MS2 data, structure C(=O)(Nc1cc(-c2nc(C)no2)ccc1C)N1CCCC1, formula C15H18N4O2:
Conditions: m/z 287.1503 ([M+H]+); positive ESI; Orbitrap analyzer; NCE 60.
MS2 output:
m/e,height,assignment
53.0384,3,C4H5+
55.0176,5,C3H3O+
55.0540,96,C4H7+
56.0129,11,C2H2NO+
70.0648,6,C4H8N+
72.0804,72,C4H10N+
95.0488,6,
98.0597,31,C5H8NO+
104.0491,66,C7H6N+
132.0441,7,C8H6NO+
150.0547,16,
159.0551,3,C9H7N2O+
160.0390,100,
216.0768,3,C11H10N3O2+
